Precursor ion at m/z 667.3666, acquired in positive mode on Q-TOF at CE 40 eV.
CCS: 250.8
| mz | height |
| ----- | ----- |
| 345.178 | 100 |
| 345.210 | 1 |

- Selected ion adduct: [2M+Na]+
- Determine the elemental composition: C17H26N2O4
- What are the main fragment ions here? 345.178 C17H26N2NaO4+
- Sum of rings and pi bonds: 6
